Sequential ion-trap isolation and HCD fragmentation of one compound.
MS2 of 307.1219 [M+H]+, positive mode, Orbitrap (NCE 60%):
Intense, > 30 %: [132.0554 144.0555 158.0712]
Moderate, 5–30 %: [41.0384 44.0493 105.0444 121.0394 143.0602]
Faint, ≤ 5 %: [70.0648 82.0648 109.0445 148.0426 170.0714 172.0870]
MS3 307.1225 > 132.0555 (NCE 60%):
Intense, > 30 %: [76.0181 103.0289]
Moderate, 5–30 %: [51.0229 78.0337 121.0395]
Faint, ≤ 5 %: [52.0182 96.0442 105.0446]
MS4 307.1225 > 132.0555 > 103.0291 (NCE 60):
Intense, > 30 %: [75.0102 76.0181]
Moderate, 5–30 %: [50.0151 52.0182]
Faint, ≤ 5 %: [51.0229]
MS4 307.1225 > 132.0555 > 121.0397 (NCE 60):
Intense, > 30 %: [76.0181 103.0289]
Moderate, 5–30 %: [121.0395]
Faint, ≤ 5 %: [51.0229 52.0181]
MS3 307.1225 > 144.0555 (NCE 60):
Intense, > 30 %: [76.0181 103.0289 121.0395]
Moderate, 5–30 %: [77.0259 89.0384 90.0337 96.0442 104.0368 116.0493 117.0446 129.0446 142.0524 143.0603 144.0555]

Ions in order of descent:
C14H19N4O2S+ -(C7H13NO2S)-> C7H6N3+ -(CH3N)-> C6H3N2+
C14H19N4O2S+ -(C6H13NO2S)-> C8H6N3+
{"formula": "C14H18N4O2S", "smiles": "CN(CC1CN(c2cccc(C#N)n2)C1)S(=O)(=O)C1CC1"}
